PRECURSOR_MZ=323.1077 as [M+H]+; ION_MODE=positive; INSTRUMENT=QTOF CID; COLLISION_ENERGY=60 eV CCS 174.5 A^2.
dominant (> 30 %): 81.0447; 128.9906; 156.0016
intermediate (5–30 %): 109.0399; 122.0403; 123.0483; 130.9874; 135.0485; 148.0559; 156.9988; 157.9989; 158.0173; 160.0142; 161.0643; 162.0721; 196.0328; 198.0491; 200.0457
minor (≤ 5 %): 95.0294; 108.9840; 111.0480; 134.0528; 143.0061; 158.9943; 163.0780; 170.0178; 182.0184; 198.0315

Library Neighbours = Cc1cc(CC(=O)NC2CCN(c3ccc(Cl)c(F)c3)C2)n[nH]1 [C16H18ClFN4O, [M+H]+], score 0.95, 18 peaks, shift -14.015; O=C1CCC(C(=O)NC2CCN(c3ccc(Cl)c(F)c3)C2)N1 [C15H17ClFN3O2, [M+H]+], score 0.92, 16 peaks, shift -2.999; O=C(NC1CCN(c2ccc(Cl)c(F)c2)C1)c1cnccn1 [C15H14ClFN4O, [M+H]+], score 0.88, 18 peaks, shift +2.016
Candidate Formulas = C7H18Cl2F2N8 (+1.5 ppm), C15H16ClFN4O (+2.3 ppm), C9H21Cl2FN4O3 (+9.2 ppm); 67 CHNOPSFCl formulas within 10 ppm
Formula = C15H16ClFN4O
Precursor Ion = C15H17ClFN4O+
Smiles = O=C(Cc1ccn[nH]1)NC1CCN(c2ccc(F)c(Cl)c2)C1
Name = N-[1-(3-chloro-4-fluorophenyl)pyrrolidin-3-yl]-2-(1H-pyrazol-5-yl)acetamide
